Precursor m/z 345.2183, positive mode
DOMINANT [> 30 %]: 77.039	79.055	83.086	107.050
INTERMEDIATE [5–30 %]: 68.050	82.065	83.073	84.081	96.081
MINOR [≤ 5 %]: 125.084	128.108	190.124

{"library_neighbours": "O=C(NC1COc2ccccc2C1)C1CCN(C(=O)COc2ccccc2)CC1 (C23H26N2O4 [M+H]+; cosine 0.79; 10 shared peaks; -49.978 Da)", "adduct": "[M+H]+", "formula": "C20H28N2O3", "precursor_ion": "C20H29N2O3+", "smiles": "O=C(NC1CCN(C(=O)COc2ccccc2)CC1)C1CCCCC1", "instrument": "Bruker timsTOF Pro 2", "collision_energy": "60 eV", "ccs": "187.0"}
